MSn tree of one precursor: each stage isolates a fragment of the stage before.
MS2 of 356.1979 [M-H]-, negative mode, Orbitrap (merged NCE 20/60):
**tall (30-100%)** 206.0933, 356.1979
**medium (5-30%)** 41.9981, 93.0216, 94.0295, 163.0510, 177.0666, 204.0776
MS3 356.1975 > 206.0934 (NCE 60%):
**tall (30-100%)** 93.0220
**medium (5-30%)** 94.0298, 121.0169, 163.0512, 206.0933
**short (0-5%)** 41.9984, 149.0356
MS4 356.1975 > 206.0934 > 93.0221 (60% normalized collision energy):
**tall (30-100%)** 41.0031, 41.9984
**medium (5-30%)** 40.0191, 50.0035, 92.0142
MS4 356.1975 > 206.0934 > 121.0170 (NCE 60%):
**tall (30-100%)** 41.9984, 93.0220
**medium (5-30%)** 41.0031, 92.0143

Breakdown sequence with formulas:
C20H26N3O3- -(C10H14O)-> C10H12N3O2- -(C5H9N2O)-> C5H3NO-
C20H26N3O3- -(C10H14O)-> C10H12N3O2- -(C4H9N2)-> C6H3NO2-
Formula: C20H27N3O3
Smiles: O=C(c1ccc(=O)[nH]c1)N1CCN(C(=O)C2CC2C2CCCCC2)CC1
